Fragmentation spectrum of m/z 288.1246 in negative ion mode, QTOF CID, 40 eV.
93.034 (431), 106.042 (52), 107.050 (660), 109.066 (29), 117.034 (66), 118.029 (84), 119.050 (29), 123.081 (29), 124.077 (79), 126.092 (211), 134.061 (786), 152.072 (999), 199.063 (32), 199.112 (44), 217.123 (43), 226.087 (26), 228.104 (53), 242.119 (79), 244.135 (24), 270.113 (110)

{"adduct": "[M-H]-", "neutral_mass": "289.1314", "formula": "C16H19NO4", "smiles": "O=C(O)C1CCCCC1C(=O)NC1COc2ccccc21"}
